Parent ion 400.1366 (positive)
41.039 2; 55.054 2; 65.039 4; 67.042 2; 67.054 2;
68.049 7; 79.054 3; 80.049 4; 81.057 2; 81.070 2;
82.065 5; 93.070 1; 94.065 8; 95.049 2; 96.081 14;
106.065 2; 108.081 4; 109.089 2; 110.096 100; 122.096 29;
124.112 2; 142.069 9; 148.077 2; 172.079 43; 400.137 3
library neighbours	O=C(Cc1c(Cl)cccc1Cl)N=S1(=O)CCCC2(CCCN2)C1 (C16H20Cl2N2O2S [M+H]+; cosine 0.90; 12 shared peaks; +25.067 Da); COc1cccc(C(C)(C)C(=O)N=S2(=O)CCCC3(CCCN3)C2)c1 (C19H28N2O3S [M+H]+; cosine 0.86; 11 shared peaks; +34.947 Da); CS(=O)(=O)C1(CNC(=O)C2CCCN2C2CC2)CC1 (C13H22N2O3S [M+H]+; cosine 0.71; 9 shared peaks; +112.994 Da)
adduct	[M+H]+
candidate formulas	C17H25N3O4S2 (+1.7 ppm), C15H27FNO6PS (+3.1 ppm), C20H16F3N5O (-3.4 ppm), C15H22N5O6P (-3.6 ppm); 67 CHNOPSFCl formulas within 5 ppm
formula	C17H25N3O4S2
precursor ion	C17H26N3O4S2+
smiles	CCNS(=O)(=O)c1ccc(C(=O)N=S2(=O)CCCC3(CCCN3)C2)cc1
instrument	Orbitrap ID-X, MSn scans merged into one pseudo-MS2
collision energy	stepped or merged NCE 20/30/40/60
